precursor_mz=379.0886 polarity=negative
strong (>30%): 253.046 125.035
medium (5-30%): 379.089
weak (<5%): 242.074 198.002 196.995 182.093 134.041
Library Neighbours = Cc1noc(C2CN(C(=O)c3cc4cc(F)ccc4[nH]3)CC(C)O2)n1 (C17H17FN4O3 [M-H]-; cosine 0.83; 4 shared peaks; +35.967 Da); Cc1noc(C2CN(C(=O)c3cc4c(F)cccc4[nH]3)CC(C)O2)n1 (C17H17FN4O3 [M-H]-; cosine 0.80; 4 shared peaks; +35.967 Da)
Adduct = [M-H]-
Formula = C16H17FN4O4S
Groups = nitrile, sulfonamide, benzene ring, morpholine, aryl fluoride
Smiles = n1oc(C2CN(S(=O)(=O)Cc3ccc(F)cc3C#N)CC(C)O2)nc1C
Instrument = Bruker timsTOF Pro 2
Collision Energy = 20 eV
Ccs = 187.9
